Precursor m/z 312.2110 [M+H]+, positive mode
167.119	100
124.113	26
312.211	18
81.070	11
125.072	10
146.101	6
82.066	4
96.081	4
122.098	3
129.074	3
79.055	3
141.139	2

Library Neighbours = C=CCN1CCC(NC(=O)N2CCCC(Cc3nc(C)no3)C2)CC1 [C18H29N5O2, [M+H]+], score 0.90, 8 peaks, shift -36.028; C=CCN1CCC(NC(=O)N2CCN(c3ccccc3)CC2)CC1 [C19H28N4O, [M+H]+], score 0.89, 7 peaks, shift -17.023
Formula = C16H29N3OS
Precursor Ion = C16H30N3OS+
Fragments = 167.119 C9H15N2O+, 124.113 C8H14N+, 81.070 C6H9+
Smiles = C=CCN1CCC(NC(=O)NC2CCCCC2SC)CC1
Instrument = Bruker timsTOF Pro 2
Collision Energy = stepped 20/40/60 eV
Ccs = 179.2
